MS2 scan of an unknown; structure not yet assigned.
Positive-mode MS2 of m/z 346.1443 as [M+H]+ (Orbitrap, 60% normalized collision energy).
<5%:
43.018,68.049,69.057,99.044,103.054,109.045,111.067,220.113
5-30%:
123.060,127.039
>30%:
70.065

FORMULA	C19H20FNO4
SMILES	Cc1cc(OC2CCN(C(=O)CCc3ccccc3F)C2)cc(=O)o1
